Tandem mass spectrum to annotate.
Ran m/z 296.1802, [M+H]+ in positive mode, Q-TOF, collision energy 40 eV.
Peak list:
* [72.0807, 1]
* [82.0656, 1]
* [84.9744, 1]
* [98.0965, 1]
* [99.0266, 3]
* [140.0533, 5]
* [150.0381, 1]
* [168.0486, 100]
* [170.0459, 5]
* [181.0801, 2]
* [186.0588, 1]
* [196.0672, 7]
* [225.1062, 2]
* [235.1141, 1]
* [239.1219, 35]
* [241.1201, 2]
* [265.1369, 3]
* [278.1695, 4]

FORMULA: C15H25N3OS
SMILES: CC(C)Cc1nc(C(=O)N2CC(C)N(C)C(C)C2)cs1
